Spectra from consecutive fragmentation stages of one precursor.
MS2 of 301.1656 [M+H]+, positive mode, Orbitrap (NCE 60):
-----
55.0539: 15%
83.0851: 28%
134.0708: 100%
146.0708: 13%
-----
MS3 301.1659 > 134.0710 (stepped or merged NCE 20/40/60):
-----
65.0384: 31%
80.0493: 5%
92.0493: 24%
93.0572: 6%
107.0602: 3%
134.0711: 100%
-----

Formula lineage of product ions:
C16H21N4O2+ -(C9H13NO2)-> C7H8N3+
Q: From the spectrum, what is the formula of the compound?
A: C16H20N4O2
Q: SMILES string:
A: O=C(CNC(=O)C1CCCCC1)Nc1nc2ccccc2[nH]1
